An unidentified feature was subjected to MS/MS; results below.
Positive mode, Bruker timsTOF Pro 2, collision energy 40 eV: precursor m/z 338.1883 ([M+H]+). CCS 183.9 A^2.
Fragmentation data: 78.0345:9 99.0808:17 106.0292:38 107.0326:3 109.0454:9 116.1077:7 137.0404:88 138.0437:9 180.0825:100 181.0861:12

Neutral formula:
C17H24FN3O3
Propose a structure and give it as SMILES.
c1(C(=O)NCCNC(=O)NC(C)C2CCCO2)ccc(C)c(F)c1
